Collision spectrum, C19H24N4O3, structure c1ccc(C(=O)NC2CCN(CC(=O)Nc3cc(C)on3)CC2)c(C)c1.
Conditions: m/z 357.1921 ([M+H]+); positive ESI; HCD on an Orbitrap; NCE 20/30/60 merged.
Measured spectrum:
Major | 119.0489 357.1914 91.0539
Moderate | 231.1492 109.0644 222.1237 188.1069
Minor | 84.0805
